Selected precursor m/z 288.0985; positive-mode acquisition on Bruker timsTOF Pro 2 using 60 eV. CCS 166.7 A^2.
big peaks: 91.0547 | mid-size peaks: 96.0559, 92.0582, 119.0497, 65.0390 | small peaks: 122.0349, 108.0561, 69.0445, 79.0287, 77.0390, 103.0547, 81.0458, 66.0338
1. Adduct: [M+H]+
2. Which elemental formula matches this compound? C14H13N3O4
3. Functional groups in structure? carboxylic acid, amide, benzene ring, pyrazole
4. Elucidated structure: O=C(O)Cn1ccc(NC(=O)C2COc3ccccc32)n1
5. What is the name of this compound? 2-[3-(2,3-dihydro-1-benzofuran-3-amido)-1H-pyrazol-1-yl]acetic acid
